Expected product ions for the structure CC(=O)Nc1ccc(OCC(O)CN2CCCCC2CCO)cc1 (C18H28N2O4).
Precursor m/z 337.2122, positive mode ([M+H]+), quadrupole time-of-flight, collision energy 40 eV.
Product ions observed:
98.097 (100) [C6H12N+] 124.113 (38) [C8H14N+] 128.108 (70) [C7H14NO+] 142.123 (63) [C8H16NO+] 148.077 (31) [C9H10NO+] 168.138 (30) [C10H18NO+] 190.087 (28) [C11H12NO2+] 337.212 (64) [C18H29N2O4+]
CCS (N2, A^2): 175.1
